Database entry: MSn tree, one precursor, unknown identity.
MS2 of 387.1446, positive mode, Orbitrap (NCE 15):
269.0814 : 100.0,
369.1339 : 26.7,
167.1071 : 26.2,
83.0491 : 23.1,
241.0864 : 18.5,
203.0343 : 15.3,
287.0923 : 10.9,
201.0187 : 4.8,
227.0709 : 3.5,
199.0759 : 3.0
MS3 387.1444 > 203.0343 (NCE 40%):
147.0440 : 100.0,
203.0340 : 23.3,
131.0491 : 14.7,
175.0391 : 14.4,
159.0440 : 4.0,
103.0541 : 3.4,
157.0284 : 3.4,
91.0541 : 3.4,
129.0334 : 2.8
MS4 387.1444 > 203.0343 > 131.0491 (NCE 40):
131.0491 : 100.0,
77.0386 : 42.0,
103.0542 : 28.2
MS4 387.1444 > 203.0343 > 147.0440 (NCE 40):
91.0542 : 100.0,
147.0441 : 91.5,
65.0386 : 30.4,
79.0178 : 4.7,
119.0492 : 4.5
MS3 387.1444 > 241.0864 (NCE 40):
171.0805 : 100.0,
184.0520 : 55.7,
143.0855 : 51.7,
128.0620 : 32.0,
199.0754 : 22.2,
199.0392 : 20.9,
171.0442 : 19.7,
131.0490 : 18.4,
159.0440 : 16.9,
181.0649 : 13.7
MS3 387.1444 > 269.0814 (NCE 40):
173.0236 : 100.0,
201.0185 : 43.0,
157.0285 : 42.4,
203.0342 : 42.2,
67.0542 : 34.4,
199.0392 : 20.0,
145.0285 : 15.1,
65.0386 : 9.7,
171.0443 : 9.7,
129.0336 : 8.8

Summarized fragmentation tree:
C21H23O7+ -(C10H16O3)-> C11H7O4+ -(C2O3)-> C9H7O+
C21H23O7+ -(C10H16O3)-> C11H7O4+ -(C2O2)-> C9H7O2+
C21H23O7+ -(C6H10O4)-> C15H13O3+
C21H23O7+ -(C5H10O3)-> C16H13O4+
{"adduct": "[M+H]+", "formula": "C21H22O7", "smiles": "CC=C(C)C(=O)OC(C)(C)C(O)COc1c2occc2cc2ccc(=O)oc12"}
